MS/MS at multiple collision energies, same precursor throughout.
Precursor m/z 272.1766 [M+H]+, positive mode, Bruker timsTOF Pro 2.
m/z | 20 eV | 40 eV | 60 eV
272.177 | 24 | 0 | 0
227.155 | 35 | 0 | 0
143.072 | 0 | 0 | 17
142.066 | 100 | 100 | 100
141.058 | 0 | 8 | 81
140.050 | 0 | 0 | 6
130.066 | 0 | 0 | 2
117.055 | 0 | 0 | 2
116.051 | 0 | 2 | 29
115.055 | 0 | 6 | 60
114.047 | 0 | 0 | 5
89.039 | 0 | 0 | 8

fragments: 227.155 C15H19N2+; 142.066 C10H8N+; 141.058 C10H7N+
formula: C16H21N3O
smiles: N(Cc1ccc2ncccc2c1)C(C)(C(N)=O)C(C)C
